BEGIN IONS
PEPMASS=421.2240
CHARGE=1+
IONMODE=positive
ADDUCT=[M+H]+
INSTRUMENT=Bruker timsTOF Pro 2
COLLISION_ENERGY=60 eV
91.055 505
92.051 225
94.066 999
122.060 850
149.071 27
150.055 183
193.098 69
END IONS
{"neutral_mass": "420.2161", "formula": "C24H28N4O3", "precursor_ion": "C24H29N4O3+", "smiles": "Cc1ccn(CC(=O)N2CCOCC2c2c(C)nn(Cc3ccccc3)c2C)c(=O)c1"}
